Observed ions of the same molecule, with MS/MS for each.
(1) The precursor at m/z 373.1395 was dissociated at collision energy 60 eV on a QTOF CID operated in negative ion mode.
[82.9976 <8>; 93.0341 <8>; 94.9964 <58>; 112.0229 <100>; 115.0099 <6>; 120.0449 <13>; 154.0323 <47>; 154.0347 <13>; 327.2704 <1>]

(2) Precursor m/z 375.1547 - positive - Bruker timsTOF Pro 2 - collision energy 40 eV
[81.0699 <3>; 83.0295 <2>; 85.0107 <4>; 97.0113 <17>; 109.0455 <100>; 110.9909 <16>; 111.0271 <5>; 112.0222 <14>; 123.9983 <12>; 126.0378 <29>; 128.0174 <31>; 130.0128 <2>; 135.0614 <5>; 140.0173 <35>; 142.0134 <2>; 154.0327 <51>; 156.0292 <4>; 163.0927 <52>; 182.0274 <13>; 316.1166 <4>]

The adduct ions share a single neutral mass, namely 374.1468 from 373.1395 as [M-H]-, 374.1474 from 375.1547 as [M+H]+.
Which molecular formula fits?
C20H23FN2O2S
Write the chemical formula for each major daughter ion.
from the [M-H]- precursor, 154.0323 C7H8NOS-, 112.0229 C5H6NS-, 94.9964 C5H3S-
Q: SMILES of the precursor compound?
CC(=O)NCc1ccc(C(=O)NCC2(c3ccc(F)cc3)CCCC2)s1
